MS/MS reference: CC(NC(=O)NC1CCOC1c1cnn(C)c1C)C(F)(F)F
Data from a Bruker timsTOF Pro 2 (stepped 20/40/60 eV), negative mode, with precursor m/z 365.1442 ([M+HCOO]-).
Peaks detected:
92.031,19%; 206.093,2%; 258.106,3%; 299.133,100%; 319.138,83%
Ion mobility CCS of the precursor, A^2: 180.4
